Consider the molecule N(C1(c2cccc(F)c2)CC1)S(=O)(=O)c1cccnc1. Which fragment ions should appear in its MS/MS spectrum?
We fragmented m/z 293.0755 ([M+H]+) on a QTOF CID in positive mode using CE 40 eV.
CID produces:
strong (>30%): 79.042 150.072
medium (5-30%): 159.023 135.048 144.012 96.044 133.045 115.054 132.081 109.045 78.034 122.041
